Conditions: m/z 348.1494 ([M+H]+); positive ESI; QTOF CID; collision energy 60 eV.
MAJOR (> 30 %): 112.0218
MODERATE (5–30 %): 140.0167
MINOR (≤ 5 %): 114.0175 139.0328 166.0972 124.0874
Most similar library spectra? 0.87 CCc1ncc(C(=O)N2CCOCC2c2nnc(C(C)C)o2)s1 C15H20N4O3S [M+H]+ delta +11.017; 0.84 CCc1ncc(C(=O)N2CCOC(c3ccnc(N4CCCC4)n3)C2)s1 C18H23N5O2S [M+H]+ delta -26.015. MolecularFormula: C16H21N5O2S. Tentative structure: CCc1ncc(C(=O)N2CCOC(c3ccnc(N(C)C)n3)C2)s1.
